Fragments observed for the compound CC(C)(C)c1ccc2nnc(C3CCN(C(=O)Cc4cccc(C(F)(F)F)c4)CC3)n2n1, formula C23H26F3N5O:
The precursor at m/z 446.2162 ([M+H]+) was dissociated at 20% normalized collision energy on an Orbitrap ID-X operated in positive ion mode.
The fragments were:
Intense [>30%]: 446.2157. Moderate [5-30%]: 167.0851,220.0966,426.2098.
